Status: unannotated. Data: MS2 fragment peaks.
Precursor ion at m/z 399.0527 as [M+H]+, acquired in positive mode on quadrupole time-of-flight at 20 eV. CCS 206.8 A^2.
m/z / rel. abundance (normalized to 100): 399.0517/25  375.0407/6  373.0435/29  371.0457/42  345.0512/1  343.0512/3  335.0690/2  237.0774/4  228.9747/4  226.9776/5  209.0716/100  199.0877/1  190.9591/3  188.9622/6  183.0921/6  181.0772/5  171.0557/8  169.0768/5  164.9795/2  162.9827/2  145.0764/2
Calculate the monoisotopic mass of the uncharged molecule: 398.0450
Proposed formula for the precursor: C18H13Cl2N6O+
Which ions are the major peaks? 237.0774 C13H9N4O+; 188.9622 C6H3Cl2N2O+
Give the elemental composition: C18H12Cl2N6O
RDBE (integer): 15
Functional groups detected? amide; benzene ring; pyridine; aryl chloride
Please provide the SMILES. Clc1cnc(NC(=O)c2nnn(-c3cccc4cnccc34)c2C)cc1Cl
